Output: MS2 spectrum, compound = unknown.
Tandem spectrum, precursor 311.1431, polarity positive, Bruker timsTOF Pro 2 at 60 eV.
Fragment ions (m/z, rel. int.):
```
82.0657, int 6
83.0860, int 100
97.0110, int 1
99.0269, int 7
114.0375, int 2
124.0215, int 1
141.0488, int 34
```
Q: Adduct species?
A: [M+H]+
Q: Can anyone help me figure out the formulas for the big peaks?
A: 141.0488 C6H9N2S+, 83.0860 C6H11+, 82.0657 C5H8N+
Q: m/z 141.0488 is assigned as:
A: C6H9N2S+
Q: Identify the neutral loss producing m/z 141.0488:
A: C9H14O3
Q: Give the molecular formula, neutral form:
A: C15H22N2O3S
Q: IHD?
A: 6
Q: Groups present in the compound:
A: ester; amide; methoxy; thiazole
Q: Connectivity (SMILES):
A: COC(=O)c1nc(NC(=O)C2(C)CCCC2)sc1C(C)C
Q: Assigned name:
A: methyl 2-(1-methylcyclopentaneamido)-5-(propan-2-yl)-1,3-thiazole-4-carboxylate
